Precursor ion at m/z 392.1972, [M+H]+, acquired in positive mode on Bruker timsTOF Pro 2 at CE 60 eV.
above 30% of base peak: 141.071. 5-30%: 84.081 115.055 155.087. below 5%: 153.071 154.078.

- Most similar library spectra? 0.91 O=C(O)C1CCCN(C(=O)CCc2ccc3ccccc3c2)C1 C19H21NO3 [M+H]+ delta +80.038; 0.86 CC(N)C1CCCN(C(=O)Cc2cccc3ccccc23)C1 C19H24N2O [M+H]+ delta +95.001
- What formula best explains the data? C23H25N3O3
- Peak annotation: 155.087 C12H11+, 153.071 C12H9+, 141.071 C11H9+, 84.081 C5H10N+
- Are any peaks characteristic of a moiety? 84.081 = tetrahydropyridinium (piperidine type)
- What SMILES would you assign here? c1cc2ccccc2cc1CCC(=O)N1CCC(n2ncc(C(=O)O)c2C)CC1
